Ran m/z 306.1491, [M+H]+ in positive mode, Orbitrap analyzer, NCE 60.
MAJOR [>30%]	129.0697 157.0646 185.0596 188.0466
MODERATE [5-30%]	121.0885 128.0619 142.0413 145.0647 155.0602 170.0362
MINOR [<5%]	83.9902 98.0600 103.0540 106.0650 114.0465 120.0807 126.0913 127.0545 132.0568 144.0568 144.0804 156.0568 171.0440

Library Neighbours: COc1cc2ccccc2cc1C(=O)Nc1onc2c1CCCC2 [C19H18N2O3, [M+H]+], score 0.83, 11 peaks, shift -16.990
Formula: C20H19NO2
Fragments: 185.0596 C12H9O2+; 157.0646 C11H9O+; 129.0697 C10H9+
Name: N-(2,4-dimethylphenyl)-1-methoxy-2-naphthamide
Smiles: COc1c(C(=O)Nc2ccc(C)cc2C)ccc2ccccc12
